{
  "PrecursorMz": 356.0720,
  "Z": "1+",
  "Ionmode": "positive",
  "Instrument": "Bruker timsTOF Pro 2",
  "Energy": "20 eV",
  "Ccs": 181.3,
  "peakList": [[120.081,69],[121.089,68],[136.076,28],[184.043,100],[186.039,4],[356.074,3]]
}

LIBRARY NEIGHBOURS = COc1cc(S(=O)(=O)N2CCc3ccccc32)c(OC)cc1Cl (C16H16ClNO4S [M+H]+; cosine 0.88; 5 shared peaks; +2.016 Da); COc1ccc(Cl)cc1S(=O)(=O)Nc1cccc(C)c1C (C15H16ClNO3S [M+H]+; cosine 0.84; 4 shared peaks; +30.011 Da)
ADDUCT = [M+H]+
NEUTRAL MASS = 355.0645
CANDIDATE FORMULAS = C16H18ClNO4S (+0.6 ppm), C15H18NO5PS (+1.1 ppm), C9H18ClN7O2S2 (-1.3 ppm), C9H13Cl2F2N9 (+2.3 ppm), C16H15ClFNO5 (+6.9 ppm); 118 CHNOPSFCl formulas within 10 ppm
FORMULA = C16H18ClNO4S
SMILES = COc1cc(S(=O)(=O)Nc2cccc(C)c2C)c(OC)cc1Cl
